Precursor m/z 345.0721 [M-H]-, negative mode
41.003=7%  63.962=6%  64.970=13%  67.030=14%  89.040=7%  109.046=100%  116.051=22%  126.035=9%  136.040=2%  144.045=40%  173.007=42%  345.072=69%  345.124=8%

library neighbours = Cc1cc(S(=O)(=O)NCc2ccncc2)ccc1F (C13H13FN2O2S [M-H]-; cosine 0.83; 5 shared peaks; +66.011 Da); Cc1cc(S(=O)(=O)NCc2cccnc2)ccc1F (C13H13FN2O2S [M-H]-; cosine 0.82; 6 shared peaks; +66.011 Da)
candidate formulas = C10H15FN8OS2 (-0.1 ppm), C17H15FN2O3S (+1.8 ppm), C15H20FO4PS (-2.9 ppm), C11H17F3N2O5S (-4.8 ppm); 56 CHNOPSFCl formulas within 5 ppm
formula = C17H15FN2O3S
fragments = 173.007 C7H6FO2S-, 144.045 C9H6NO-, 109.046 C7H6F-
smiles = Cc1cc(F)ccc1S(=O)(=O)NCc1cccnc1-c1ccco1
instrument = Orbitrap ID-X, MSn scans merged into one pseudo-MS2
collision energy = NCE 20/40/45/60 merged
